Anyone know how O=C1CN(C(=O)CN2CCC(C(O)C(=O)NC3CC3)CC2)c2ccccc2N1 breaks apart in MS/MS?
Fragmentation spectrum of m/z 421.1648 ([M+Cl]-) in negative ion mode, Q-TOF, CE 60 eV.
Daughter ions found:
82.0286, 5% / 96.0409, 4% / 96.0451, 25% / 96.0818, 6% / 112.0399, 7%
112.0769, 9% / 117.0455, 100% / 129.0462, 41% / 133.0408, 76% / 145.0410, 25%
146.0495, 5% / 147.0565, 81% / 150.0939, 8% / 197.1320, 4% / 209.1258, 6%
209.1318, 10%
CCS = 191.9
